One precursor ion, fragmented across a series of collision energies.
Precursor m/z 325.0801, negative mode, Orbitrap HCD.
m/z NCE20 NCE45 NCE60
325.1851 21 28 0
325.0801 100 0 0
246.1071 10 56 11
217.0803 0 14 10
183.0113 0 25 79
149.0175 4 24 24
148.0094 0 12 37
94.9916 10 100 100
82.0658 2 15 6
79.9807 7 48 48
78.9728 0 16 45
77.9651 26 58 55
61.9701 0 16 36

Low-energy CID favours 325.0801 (C13H17N4O2S2-), whereas high-energy CID favours 94.9916 (H3N2O2S-).
- Note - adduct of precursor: [M-H]-
- Formula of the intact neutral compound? C13H18N4O2S2
- Structure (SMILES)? NS(=O)(=O)NCC1CCCN(c2nc3ccccc3s2)C1
